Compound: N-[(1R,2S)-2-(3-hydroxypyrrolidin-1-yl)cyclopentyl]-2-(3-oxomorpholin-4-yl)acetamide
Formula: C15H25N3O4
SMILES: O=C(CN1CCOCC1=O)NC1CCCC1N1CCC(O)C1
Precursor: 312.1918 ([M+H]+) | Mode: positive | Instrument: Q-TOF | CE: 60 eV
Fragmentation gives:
- 86.060/1.00 = C4H8NO+
- 114.056/0.39 = C5H8NO2+
- 67.055/0.09 = C5H7+
- 84.081/0.09 = C5H10N+
- 154.125/0.06 = C9H16NO+
- 142.050/0.03 = C6H8NO3+
- 96.082/0.02 = C6H10N+
Ion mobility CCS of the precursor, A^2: 168.9
